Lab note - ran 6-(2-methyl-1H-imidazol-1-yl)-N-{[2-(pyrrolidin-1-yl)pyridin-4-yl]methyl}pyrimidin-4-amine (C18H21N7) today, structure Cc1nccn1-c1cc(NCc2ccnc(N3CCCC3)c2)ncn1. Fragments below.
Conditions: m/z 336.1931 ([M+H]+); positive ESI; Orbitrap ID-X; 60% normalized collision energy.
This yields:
strong (>30%): 162.115
medium (5-30%): 83.060 133.076 161.107 336.193
weak (<5%): 70.065 144.081 227.129
